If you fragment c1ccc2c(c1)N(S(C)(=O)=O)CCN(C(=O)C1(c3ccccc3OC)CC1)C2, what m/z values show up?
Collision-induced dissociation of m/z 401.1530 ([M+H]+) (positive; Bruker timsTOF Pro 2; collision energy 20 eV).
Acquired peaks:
mz = 91.055,119.086,147.081,175.076,401.154
height = 7,3,100,84,53
ion = C7H7+,C9H11+,C10H11O+,C11H11O2+,C21H25N2O4S+
CCS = 187.5
